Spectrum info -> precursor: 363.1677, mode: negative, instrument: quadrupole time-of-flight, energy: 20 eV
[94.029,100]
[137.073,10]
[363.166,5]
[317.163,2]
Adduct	[M+HCOO]-
Neutral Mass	318.1692
Candidate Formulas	C16H22N4O3 (+1.0 ppm), C11H25F3N4OS (-1.9 ppm), C14H27N2O4P (-4.2 ppm); 24 CHNOPSFCl formulas within 10 ppm
Formula	C16H22N4O3
Precursor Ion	C17H23N4O5-
Smiles	Cc1noc(C)c1CC(C)NC(=O)NCCOc1cccnc1
